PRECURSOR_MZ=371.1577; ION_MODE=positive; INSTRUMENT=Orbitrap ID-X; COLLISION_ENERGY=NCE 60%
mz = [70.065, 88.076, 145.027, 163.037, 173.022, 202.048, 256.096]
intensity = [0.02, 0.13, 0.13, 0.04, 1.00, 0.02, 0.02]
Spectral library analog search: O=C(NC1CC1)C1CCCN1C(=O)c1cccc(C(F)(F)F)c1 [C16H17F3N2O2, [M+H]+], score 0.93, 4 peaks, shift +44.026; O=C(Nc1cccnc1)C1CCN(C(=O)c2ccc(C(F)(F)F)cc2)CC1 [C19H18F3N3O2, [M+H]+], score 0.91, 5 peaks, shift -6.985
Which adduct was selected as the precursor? [M+H]+
Formula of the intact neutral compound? C18H21F3N2O3
Give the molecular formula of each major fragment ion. 173.022 C8H4F3O+, 145.027 C7H4F3+, 88.076 C4H10NO+
What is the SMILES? O=C(c1cccc(C(F)(F)F)c1)N1CCC(C(=O)N2CCOCC2)CC1
